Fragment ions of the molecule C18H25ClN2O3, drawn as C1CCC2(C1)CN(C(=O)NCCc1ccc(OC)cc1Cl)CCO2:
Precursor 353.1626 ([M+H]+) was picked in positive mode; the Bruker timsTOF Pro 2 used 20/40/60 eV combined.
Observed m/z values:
**>30%** 142.1229
**5-30%** 79.0547; 81.0703; 169.0418; 353.1627
**<5%** 74.0606; 134.0726; 273.1003
Collision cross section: 180.0
